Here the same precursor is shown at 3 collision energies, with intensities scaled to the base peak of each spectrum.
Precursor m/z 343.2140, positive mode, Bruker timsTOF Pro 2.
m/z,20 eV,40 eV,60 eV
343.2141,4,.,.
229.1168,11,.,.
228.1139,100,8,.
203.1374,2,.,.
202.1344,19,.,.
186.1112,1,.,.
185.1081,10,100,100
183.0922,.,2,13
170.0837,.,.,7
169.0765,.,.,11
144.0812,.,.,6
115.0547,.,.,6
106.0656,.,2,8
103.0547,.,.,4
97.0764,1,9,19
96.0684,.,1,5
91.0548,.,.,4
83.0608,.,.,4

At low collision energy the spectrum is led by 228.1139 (C13H14N3O+); at high energy, 185.1081 (C12H13N2+) takes over.
{"adduct": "[M+H]+", "fragments": "228.1139 C13H14N3O+; 202.1344 C12H16N3+; 185.1081 C12H13N2+; 183.0922 C12H11N2+; 169.0765 C11H9N2+; 97.0764 C5H9N2+", "formula": "C19H26N4O2", "smiles": "Cn1ccnc1CC(NC(=O)NC1(CO)CCCC1)c1ccccc1"}
